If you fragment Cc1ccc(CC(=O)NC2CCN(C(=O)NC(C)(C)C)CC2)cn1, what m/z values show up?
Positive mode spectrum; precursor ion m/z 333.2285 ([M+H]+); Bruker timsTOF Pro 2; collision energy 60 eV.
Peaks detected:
Large [> 30 %]: 84.081 [C5H10N+]; 106.066 [C7H8N+]; 107.073 [C7H9N+]; 134.061 [C8H8NO+]; 151.087 [C8H11N2O+] | Medium [5–30 %]: 77.039 [C6H5+]; 79.054; 127.087 [C6H11N2O+] | Small [≤ 5 %]: 67.054 [C5H7+]; 82.066 [C5H8N+]; 92.050 [C6H6N+]; 99.056 [C4H7N2O+]; 133.077 [C8H9N2+]
CCS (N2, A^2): 180.2
